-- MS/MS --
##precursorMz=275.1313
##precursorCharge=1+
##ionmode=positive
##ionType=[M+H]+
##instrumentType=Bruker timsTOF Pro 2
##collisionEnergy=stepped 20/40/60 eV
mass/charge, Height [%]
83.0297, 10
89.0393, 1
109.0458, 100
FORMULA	C14H15FN4O
NAME	N-cyclopropyl-N-[(4-fluorophenyl)methyl]-5-methyl-2H-1,2,3-triazole-4-carboxamide
SMILES	c1cc(CN(C(=O)c2n[nH]nc2C)C2CC2)ccc1F
